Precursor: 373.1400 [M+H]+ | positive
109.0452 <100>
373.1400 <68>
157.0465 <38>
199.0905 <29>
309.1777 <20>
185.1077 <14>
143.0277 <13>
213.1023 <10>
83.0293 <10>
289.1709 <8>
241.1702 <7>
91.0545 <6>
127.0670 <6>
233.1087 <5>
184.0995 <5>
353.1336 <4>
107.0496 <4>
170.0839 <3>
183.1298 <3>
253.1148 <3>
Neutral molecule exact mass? 372.1319
Neutral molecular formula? C17H22F2N2O3S
Fragment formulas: 353.1336 C17H22FN2O3S+; 199.0905 C9H15N2OS+; 157.0465 C8H7F2O+; 143.0277 C5H7N2OS+; 109.0452 C7H6F+; 107.0496 C7H7O+; 91.0545 C7H7+
Which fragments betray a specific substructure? 91.0545 = benzyl/tropylium
Which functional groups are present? sulfone; benzene ring; imidazole
Output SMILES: CCCCn1c(S(=O)(=O)Cc2ccccc2OC(F)F)nc(C)c1C
State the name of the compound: 1-butyl-2-{[2-(difluoromethoxy)phenyl]methanesulfonyl}-4,5-dimethyl-1H-imidazole
Which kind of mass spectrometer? Bruker timsTOF Pro 2
Which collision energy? stepped 20/40/60 eV
Collision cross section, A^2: 174.8
